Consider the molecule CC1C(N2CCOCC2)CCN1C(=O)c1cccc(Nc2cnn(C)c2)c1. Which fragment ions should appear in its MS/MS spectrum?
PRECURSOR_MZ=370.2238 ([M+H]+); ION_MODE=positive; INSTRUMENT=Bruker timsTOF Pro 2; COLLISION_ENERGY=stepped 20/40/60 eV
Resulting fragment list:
**s [>30%]** 155.0611 [C10H7N2+] 172.0877 [C10H10N3+] 200.0825 [C11H10N3O+] 370.2253 [C20H28N5O2+]
**m [5-30%]** 104.0499 [C7H6N+] 145.0765 [C9H9N2+] 157.0641 [C11H9O+] 171.0801 [C12H11O+] 283.1561 [C16H19N4O+]
CCS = 188.7
